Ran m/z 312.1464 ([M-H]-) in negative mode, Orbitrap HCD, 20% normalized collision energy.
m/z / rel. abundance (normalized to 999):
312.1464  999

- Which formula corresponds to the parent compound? C16H19N5O2
